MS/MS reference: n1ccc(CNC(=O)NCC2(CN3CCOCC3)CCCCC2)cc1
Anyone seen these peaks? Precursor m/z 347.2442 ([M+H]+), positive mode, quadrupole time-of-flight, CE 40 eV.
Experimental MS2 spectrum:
BEGIN PEAKS
(260.1767,0.13) <C15H22N3O+>
(239.1758,0.89) <C13H23N2O2+>
(196.1699,0.40) <C12H22NO+>
(135.0560,1.00) <C7H7N2O+>
(126.1279,0.20) <C8H16N+>
(109.1012,0.21) <C8H13+>
(100.0761,0.16) <C5H10NO+>
(88.0760,0.21) <C4H10NO+>
END PEAKS
Collision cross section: 181.3
